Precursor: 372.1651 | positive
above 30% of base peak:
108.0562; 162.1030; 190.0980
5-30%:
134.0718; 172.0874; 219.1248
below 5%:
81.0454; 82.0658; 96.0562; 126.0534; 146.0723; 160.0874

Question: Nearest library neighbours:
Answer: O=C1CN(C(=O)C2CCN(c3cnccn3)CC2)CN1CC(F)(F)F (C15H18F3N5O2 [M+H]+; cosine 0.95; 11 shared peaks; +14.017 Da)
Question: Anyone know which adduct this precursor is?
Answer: [M+H]+
Question: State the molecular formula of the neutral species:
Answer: C16H20F3N5O2
Question: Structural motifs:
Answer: amide, lactam, piperidine, trifluoromethyl
Question: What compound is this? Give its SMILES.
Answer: O=C1CN(C(=O)C2CCN(c3cnccn3)CC2)CN1CCC(F)(F)F
Question: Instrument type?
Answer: Bruker timsTOF Pro 2
Question: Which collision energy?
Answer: 40 eV
Question: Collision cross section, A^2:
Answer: 187.8
